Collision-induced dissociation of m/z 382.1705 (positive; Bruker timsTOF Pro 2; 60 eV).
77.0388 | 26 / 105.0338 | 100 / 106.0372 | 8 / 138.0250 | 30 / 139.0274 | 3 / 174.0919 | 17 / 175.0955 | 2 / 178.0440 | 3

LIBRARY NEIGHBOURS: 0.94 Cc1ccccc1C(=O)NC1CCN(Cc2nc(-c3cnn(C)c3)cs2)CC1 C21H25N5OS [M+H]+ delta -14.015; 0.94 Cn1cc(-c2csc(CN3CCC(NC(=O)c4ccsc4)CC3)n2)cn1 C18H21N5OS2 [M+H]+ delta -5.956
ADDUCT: [M+H]+
FORMULA: C20H23N5OS
FRAGMENTS: 174.0919 C11H12NO+; 138.0250 C6H6N2S+; 105.0338 C7H5O+; 77.0388 C6H5+
DIAGNOSTIC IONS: 105.0338 = benzoyl, 77.0388 = phenyl
GROUPS: amide; tertiary amine; benzene ring; piperidine; pyrazole; thiazole
NAME: N-(1-{[4-(1-methyl-1H-pyrazol-4-yl)-1,3-thiazol-2-yl]methyl}piperidin-4-yl)benzamide
SMILES: Cn1cc(-c2csc(CN3CCC(NC(=O)c4ccccc4)CC3)n2)cn1
